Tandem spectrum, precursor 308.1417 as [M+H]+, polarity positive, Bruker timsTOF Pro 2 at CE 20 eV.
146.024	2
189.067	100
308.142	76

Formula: C15H18FN3O3
Smiles: O=c1c2ccccc2nc(N2CCC(F)(CO)C2)n1CCO
